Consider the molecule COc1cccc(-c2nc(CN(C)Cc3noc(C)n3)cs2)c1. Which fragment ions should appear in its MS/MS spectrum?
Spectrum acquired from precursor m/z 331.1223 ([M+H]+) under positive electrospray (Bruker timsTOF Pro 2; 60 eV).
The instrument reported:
70.9953:21 77.0386:3[C6H5+] 91.0418:4 107.0497:4[C7H7O+] 119.0368:10 134.0606:100 160.0766:3 161.0301:2[C9H7NS+] 204.0484:9[C11H10NOS+]
